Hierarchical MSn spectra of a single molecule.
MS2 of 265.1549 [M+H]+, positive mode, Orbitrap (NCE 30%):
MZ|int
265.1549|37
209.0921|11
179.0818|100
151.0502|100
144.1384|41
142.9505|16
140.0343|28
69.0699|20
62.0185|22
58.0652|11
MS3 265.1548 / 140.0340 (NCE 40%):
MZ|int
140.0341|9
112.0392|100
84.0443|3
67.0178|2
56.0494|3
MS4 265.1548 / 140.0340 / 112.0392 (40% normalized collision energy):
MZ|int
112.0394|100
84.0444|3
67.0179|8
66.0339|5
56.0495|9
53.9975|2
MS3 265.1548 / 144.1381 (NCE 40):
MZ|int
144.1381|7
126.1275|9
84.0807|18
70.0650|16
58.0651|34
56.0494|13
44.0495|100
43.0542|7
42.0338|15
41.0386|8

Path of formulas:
C14H21N2O3+, minus C6H3NO2 gives C8H18NO+
- Composition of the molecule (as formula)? C14H20N2O3
- Give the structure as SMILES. CC(C)C1CN(C(=O)c2ncccc2O)CCCO1
